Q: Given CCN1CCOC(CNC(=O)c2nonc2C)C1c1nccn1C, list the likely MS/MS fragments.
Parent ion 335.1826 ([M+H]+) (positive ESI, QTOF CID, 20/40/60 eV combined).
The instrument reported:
m/z (Th),rel_int,annotation
83.060,110,C4H7N2+
98.060,88,C5H8NO+
126.092,999,C7H12NO+
253.130,169,C11H17N4O3+
335.183,59,C15H23N6O3+
